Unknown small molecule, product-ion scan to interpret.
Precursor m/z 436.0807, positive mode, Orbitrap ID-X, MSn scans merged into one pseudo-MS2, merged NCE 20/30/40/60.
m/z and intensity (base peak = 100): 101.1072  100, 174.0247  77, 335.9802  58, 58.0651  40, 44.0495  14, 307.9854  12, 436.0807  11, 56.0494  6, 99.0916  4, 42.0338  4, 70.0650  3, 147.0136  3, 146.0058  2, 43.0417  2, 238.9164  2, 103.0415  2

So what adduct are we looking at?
[M+H]+
Molecular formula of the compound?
C18H22BrN5OS
Best-matching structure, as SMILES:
CCc1nc2sc(C(c3cccc(Br)c3)N3CCN(C)CC3)c(O)n2n1
